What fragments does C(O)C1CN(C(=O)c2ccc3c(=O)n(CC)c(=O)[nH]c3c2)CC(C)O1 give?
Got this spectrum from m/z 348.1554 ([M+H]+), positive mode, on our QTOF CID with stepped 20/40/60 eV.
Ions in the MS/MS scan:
strong (>30%): 217.062 348.156
medium (5-30%): 105.046 118.030 133.041 161.036 161.072 189.067
CCS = 187.1
